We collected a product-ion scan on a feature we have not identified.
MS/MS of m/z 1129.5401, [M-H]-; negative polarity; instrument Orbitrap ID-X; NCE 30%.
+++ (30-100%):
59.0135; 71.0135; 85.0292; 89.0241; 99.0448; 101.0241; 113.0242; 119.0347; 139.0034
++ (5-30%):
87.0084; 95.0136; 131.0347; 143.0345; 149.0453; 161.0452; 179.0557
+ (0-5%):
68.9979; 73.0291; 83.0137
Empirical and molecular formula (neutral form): C55H86O24. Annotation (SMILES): CC=C(C)C(=O)OC1C(O)C2(COC(C)=O)C(O)CC3(C)C(=CCC4C5(C)CCC(OC6OC(C(=O)O)C(OC7OC(CO)C(O)C(O)C7O)C(O)C6OC6OC(CO)C(O)C(O)C6O)C(C)(CO)C5CCC43C)C2CC1(C)C.
